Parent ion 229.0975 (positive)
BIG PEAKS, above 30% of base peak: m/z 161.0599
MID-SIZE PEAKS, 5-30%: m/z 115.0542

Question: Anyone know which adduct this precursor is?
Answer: [M+H]+
Question: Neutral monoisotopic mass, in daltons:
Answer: 228.0899
Question: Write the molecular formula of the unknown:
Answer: C13H12N2O2
Question: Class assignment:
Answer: Cinnamic acids and derivatives / Cinnamic acids
Question: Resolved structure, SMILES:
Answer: OC(=O)C=Cc1ccc(Cn2ccnc2)cc1
Question: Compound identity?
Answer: ozagrel
Question: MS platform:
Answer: Orbitrap ID-X
Question: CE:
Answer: NCE 30%
